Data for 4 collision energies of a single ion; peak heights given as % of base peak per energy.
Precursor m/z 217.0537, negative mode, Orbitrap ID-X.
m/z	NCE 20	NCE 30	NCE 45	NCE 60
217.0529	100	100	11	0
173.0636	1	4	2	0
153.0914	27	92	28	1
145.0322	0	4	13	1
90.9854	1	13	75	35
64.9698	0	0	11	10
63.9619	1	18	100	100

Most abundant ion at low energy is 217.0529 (C9H13O4S-); at high energy it is 63.9619 (O2S-).
1. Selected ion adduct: [M-H]-
2. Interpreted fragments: 153.0914 C9H13O2-, 145.0322 C6H9O2S-, 90.9854 C2H3O2S-, 64.9698 HO2S-, 63.9619 O2S-
3. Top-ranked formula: C9H14O4S
4. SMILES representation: CC1(C(=O)O)CC2CCC(C1)S2(=O)=O
